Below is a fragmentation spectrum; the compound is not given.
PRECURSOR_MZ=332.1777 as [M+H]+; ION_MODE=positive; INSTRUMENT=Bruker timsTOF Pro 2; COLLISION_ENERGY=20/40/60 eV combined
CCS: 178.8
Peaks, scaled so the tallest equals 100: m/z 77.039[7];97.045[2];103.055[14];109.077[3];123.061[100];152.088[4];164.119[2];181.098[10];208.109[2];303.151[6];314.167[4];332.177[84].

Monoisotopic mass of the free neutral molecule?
331.1696
Precursor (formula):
C18H23FN3O2+
Annotate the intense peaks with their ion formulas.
181.098 C9H13N2O2+, 123.061 C8H8F+, 77.039 C6H5+
Annotate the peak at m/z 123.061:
C8H8F+
Which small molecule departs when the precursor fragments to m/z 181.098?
C9H10FN
What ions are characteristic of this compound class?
77.039 = phenyl
Identify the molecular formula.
C18H22FN3O2
Ring/double-bond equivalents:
9
Which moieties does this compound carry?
carboxylic acid, tertiary amine, benzene ring, pyrrolidine, pyrazole, aryl fluoride
2D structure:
Cc1ccc(F)cc1CN1CC(C(=O)O)C(c2cnn(C)c2C)C1
